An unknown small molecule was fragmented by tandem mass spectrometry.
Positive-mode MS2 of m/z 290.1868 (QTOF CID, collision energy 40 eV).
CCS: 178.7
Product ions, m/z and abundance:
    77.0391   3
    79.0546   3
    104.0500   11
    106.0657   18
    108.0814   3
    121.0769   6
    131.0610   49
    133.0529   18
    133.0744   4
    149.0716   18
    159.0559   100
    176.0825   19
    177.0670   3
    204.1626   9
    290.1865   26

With [M+H]+ as the ion type, we get M = 290.1868 - 1.0073 = 289.1795.
Mass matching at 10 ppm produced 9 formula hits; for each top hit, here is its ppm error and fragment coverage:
C9H23N9S -0.7 ppm, 13%
C16H23N3O2 +1.7 ppm, 98%
C9H20FN9O +7.1 ppm, 22%
C16H23N3O2 is favoured by the fragmentation data (+1.7 ppm; RDBE 7).
Assigned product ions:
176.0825 C9H10N3O+, loss of C7H14O
159.0559 C9H7N2O+, loss of C7H17NO
131.0610 C8H7N2+, loss of C8H17NO2
106.0657 C7H8N+, loss of C9H16N2O2
Matched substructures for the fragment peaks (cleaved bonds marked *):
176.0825 *NC(=O)c1ccc2cncn2c1C
159.0559 *C(=O)c1ccc2cncn2c1C
131.0610 *c1ccc2cncn2c1C
The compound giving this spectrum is N-(1-hydroxy-4,4-dimethylpentan-2-yl)-5-methylimidazo[1,5-a]pyridine-6-carboxamide, C16H23N3O2, SMILES Cc1c(C(=O)NC(CO)CC(C)(C)C)ccc2cncn12.
